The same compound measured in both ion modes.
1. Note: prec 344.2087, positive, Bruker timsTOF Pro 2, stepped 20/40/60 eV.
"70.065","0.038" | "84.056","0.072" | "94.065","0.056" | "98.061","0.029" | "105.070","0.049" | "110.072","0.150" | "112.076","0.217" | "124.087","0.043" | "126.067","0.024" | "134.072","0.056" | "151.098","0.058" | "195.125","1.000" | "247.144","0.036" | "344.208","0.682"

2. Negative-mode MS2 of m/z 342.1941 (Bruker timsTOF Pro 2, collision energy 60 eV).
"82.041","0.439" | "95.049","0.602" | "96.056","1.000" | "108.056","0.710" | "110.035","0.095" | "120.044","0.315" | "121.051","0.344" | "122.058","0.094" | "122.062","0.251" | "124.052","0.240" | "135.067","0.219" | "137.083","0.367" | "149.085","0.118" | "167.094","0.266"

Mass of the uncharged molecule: 343.2014 from 344.2087 as [M+H]+, 343.2014 from 342.1941 as [M-H]-.
Identify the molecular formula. C18H25N5O2
Key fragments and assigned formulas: from the [M+H]+ precursor, 195.125 C9H15N4O+, 151.098 C7H11N4+, 112.076 C6H10NO+, 110.072 C5H8N3+, 84.056 C3H6N3+
Give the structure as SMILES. Cc1n[nH]c(C2CN(C(C)C(=O)NCCc3ccccc3)CCO2)n1
